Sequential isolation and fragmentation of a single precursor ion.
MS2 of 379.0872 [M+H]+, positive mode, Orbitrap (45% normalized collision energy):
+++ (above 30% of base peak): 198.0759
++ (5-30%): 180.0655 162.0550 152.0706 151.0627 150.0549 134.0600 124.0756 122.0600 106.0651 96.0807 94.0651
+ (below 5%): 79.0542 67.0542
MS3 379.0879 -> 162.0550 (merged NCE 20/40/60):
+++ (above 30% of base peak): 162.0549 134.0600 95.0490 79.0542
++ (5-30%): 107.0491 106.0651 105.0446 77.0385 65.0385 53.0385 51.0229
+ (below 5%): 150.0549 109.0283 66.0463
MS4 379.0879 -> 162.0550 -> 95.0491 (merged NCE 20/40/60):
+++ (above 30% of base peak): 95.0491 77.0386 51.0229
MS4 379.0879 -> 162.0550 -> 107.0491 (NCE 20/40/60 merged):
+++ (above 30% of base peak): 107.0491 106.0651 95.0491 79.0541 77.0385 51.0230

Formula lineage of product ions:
C18H20ClN2O3S+ -(C9H12ClNOS)-> C9H8NO2+ -(C2HNO)-> C7H7O+
Molecular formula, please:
C18H19ClN2O3S
Translate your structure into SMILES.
O=C(c1coc(C2CCOCC2)n1)N1CCCSc2ccc(Cl)cc21
